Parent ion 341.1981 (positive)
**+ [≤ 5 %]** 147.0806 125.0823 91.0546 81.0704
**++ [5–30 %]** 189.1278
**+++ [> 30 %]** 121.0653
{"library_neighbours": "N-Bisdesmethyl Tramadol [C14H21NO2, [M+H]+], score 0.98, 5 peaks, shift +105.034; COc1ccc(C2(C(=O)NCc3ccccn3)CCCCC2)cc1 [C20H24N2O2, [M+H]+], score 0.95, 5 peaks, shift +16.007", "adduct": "[M+H]+", "formula": "C19H24N4O2", "fragments": "189.1278 C13H17O+, 147.0806 C10H11O+, 121.0653 C8H9O+, 81.0704 C6H9+", "rdbe": "10", "smiles": "COc1ccc(C2(C(=O)NCc3nccc(N)n3)CCCCC2)cc1", "instrument": "Bruker timsTOF Pro 2", "collision_energy": "40 eV", "ccs": "189.1"}
